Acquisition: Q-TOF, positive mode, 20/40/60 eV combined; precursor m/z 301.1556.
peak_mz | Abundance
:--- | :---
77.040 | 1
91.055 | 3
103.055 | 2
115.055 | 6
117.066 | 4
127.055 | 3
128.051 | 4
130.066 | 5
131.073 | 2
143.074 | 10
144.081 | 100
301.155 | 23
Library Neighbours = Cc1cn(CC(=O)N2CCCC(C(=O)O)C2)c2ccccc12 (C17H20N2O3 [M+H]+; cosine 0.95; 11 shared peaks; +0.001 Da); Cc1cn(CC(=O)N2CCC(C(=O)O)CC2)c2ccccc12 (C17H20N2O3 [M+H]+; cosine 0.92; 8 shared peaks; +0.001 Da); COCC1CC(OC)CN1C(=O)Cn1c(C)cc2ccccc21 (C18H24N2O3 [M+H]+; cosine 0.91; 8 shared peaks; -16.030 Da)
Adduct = [M+H]+
Candidate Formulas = C12H23F3N2OS (0.0 ppm), C17H20N2O3 (+3.1 ppm), C17H20F4 (-6.0 ppm), C12H26F2N2S2 (-7.4 ppm); 32 CHNOPSFCl formulas within 10 ppm
Formula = C17H20N2O3
Precursor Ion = C17H21N2O3+
Smiles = C1N(C(=O)Cn2cc(C)c3ccccc32)CCC1(C)C(=O)O
